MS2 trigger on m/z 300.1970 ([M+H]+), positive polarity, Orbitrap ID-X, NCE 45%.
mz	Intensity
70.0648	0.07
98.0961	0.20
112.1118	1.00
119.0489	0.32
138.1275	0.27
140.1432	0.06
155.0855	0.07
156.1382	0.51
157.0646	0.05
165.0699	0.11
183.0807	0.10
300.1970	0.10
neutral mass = 299.1885
formula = C19H25NO2
fragments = 156.1382 C9H18NO+; 138.1275 C9H16N+; 112.1118 C7H14N+
smiles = CC1CCN(CC(O)COc2ccc3ccccc3c2)CC1
